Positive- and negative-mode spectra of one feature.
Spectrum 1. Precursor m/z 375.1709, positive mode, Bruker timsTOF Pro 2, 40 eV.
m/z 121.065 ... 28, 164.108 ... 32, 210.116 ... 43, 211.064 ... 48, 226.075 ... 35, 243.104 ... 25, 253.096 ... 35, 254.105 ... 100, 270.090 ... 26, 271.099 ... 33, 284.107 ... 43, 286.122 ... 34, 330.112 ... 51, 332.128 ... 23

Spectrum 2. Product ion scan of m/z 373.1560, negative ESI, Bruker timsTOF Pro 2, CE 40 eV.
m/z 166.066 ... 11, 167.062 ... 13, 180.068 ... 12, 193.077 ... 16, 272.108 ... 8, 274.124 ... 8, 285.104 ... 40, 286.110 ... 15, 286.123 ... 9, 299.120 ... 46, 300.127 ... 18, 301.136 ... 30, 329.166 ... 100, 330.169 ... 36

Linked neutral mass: 374.1636 from 375.1709 as [M+H]+; 374.1633 from 373.1560 as [M-H]-
Q: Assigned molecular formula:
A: C23H22N2O3
Q: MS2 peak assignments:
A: from the [M-H]- precursor, 329.166 C22H21N2O-; 301.136 C20H17N2O-; 299.120 C20H15N2O-; 285.104 C19H13N2O-; 193.077 C13H9N2-
Q: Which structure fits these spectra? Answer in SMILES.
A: CCN1CC(=Cc2cccc(OC)c2)c2nc3ccccc3c(C(=O)O)c2C1
